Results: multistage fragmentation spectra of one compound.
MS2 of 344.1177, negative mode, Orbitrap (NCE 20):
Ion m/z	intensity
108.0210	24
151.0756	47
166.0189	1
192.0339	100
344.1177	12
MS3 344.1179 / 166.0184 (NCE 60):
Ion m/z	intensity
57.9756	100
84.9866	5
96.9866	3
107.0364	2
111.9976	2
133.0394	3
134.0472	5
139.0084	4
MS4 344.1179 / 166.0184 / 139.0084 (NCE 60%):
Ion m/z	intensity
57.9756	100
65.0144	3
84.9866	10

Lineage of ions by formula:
C16H18N5O2S-, minus C11H14O2 gives C5H4N5S-, minus CHN gives C4H3N4S-
1. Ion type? [M-H]-
2. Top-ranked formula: C16H19N5O2S
3. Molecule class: Organoheterocyclic compounds > Imidazopyrimidines > Purines and purine derivatives
4. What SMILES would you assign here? CCCOc1ccc(OCCSc2nc3ncnc(N)c3[nH]2)cc1
